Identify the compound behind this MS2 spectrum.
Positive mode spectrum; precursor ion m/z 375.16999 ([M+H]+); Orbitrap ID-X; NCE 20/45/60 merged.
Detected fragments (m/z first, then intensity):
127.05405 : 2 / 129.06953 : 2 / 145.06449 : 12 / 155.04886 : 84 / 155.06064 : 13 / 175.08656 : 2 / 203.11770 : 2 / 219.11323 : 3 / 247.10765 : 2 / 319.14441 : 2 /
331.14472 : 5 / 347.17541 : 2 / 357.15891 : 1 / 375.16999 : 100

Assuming [M+H]+, subtracting the adduct gives 375.16999 - 1.0073 = 374.1627 Da for the neutral.
Only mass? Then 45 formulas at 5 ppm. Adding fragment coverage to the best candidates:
C23H22N2O3 -0.9 ppm, 100%
C18H23ClN6O +1.4 ppm, 100%
C17H23N6O2P +1.9 ppm, 100%
C16H22N8OS -2.7 ppm, 100%
C16H19FN8O2 +3.2 ppm, 99%
Rather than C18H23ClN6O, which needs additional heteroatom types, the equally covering C23H22N2O3 is selected (-0.9 ppm, RDBE 14).
Working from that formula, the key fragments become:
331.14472 C21H19N2O2+, loss of C2H4O
155.06064 C10H7N2+, loss of C13H16O3
155.04886 C11H7O+, loss of C12H16N2O2
145.06449 C10H9O+, loss of C13H14N2O2
Q: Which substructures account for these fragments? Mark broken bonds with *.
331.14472 *CCCN(*)c1ccc(NC(=O)c2cccc3ccccc23)cc1OC
155.04886 *C(=O)c1cccc2ccccc12
Solution: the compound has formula C23H22N2O3 and SMILES COc1cc(NC(=O)c2cccc3ccccc23)ccc1N1CCCCC1=O.
